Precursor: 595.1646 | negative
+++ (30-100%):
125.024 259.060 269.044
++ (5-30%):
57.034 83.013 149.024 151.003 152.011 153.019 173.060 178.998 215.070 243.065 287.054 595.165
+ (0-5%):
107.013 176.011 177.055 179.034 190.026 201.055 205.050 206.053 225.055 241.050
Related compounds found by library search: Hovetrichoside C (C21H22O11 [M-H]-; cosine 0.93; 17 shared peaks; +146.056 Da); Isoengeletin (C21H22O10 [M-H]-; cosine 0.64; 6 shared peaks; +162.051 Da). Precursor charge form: [M-H]-. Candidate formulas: C28H30ClN6O5P (+2.5 ppm), C19H36N2O17S (-2.7 ppm), C27H32O15 (-3.8 ppm); 429 CHNOPSFCl formulas within 5 ppm. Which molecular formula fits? C27H32O15. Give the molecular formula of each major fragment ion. 287.054 C15H11O6-, 269.044 C15H9O5-, 259.060 C14H11O5-, 215.070 C13H11O3-, 178.998 C8H3O5-, 153.019 C7H5O4-, 151.003 C7H3O4-, 125.024 C6H5O3-. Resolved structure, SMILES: CC1OC(OCC2OC(Oc3cc(O)cc4c3C(=O)C(O)(Cc3ccc(O)cc3)O4)C(O)C(O)C2O)C(O)C(O)C1O. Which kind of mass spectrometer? Orbitrap ID-X. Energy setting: stepped or merged NCE 20/45/60.
